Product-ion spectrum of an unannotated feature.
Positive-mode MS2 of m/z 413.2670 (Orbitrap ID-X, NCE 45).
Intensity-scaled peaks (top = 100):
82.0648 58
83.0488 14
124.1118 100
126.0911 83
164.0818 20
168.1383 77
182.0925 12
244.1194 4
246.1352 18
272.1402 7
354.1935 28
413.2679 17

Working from [M+H]+: M = 413.2670 - 1.0073 = 412.2597 Da.
5 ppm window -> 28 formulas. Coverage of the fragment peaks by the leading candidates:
C20H37N4O3P -1.5 ppm, 93%
C22H32N6O2 +2.5 ppm, 100%
C22H40N2OS2 +3.7 ppm, 91%
C14H36N8O4S +4.1 ppm, 92%
Selected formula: C22H32N6O2 (error +2.5 ppm, RDBE 10).
Annotated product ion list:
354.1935 C19H24N5O2+, loss of C3H9N
246.1352 C12H16N5O+, loss of C10H17NO
244.1194 C12H14N5O+, loss of C10H19NO
168.1383 C10H18NO+, loss of C12H15N5O
164.0818 C8H10N3O+, loss of C14H23N3O
126.0911 C7H12NO+, loss of C15H21N5O
124.1118 C8H14N+, loss of C14H19N5O2
83.0488 C5H7O+, loss of C17H26N6O
82.0648 C5H8N+, loss of C17H25N5O2
Which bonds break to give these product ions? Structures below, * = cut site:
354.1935 *CCC(CC*)CC(=O)N1CCc2c(c(-c3nc(C4CC4)no3)nn2C)C1
246.1352 *N1CCc2c(c(-c3nc(C4CC4)no3)nn2C)C1
244.1194 *N1CCc2c(c(-c3nc(C4CC4)no3)nn2C)C1
168.1383 *C(=O)CC1CCN(C(C)C)CC1
Assigned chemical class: Piperidines
Solution: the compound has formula C22H32N6O2 and SMILES CC(C)N1CCC(CC(=O)N2CCc3c(c(-c4nc(C5CC5)no4)nn3C)C2)CC1.
